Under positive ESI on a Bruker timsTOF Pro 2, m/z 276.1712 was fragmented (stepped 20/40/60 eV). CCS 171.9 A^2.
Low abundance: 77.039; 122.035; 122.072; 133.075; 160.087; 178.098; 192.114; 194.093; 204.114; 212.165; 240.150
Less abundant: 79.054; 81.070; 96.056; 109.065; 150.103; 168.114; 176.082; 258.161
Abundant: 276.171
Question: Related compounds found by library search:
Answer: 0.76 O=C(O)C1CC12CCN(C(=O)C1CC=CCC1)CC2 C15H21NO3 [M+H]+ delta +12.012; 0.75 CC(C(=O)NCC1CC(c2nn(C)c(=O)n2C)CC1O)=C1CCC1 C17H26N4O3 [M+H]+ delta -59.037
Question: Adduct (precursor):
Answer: [M+H]+
Question: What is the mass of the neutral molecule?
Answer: 275.1634
Question: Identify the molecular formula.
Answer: C15H21N3O2
Question: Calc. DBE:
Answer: 7
Question: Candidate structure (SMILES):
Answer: O=C(Nc1cc(C2CCCOC2)[nH]n1)C1C2CCCC21
Question: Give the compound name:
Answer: N-[5-(oxan-3-yl)-1H-pyrazol-3-yl]bicyclo[3.1.0]hexane-6-carboxamide
